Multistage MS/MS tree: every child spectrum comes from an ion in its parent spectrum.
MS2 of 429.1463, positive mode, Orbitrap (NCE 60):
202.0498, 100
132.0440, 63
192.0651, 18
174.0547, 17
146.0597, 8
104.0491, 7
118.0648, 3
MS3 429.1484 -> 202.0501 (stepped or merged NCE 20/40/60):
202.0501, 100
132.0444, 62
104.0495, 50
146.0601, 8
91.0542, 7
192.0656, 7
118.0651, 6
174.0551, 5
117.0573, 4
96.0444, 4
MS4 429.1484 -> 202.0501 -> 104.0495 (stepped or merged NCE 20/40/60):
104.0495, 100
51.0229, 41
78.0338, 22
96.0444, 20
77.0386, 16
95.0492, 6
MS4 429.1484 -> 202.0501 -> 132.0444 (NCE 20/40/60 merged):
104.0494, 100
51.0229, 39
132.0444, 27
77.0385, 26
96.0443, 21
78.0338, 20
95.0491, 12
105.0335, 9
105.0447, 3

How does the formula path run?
C22H25N2O5S+ -(C11H17NO2S)-> C11H8NO3+ -(C4H2O3)-> C7H6N+
C22H25N2O5S+ -(C11H17NO2S)-> C11H8NO3+ -(C3H2O2)-> C8H6NO+
ADDUCT: [M+H]+
FORMULA: C22H24N2O5S
SMILES: CCOC(=O)c1c(CC(C)C)csc1NC(=O)c1cccc(N2C(=O)CCC2=O)c1
